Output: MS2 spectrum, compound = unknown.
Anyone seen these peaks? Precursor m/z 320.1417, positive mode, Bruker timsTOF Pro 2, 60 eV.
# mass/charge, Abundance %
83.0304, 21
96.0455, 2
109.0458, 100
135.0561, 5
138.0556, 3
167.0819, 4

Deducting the [M+H]+ adduct from the precursor gives 320.1417 - 1.0073 = 319.1344 Da.
43 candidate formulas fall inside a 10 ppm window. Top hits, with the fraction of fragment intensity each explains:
C13H19F2N3O4 +0.2 ppm, 100%
C16H18FN3O3 +3.8 ppm, 100%
C11H16F3N7O -7.6 ppm, 100%
C9H15F2N9O2 +8.6 ppm, 100%
Both C16H18FN3O3 and C13H19F2N3O4 annotate the same product ions, yet the formula is C16H18FN3O3 (+3.8 ppm, RDBE 9).
Can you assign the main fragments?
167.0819 C8H11N2O2+, loss of C8H8FNO
109.0458 C7H6F+, loss of C9H13N3O3; fluorobenzyl
Bond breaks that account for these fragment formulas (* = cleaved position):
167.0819 *Cn1nc(C)c(C(=O)OC)c1C
109.0458 *Cc1ccccc1F
Result: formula C16H18FN3O3, SMILES COC(=O)c1c(C)nn(CC(=O)NCc2ccccc2F)c1C
